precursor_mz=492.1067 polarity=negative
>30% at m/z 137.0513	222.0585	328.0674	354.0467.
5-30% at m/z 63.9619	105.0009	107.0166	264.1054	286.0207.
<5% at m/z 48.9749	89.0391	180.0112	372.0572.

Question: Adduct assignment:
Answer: [M-H]-
Question: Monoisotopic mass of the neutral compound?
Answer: 493.1141
Question: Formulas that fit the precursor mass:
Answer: C22H24FN3O5S2 (-0.3 ppm), C18H25Cl2N5O7 (+1.8 ppm), C18H33Cl2NO6S2 (+2.7 ppm), C16H29ClNO12P (+4.8 ppm); 208 CHNOPSFCl formulas within 5 ppm
Question: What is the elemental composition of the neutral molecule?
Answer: C22H24FN3O5S2
Question: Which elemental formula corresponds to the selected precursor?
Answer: C22H23FN3O5S2-
Question: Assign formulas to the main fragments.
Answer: 354.0467 C15H16NO5S2-, 328.0674 C14H18NO4S2-, 286.0207 C11H12NO4S2-, 222.0585 C11H12NO2S-, 105.0009 C3H5O2S-
Question: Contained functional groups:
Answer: amide; sulfone; benzene ring; pyridine; aryl fluoride
Question: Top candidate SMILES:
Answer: c1(S(=O)(=O)CCC)c(S(=O)(=O)CCC)c2ccccn2c1C(=O)NN=Cc1cccc(F)c1
Question: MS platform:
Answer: Orbitrap ID-X
Question: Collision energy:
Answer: 30% (normalized)
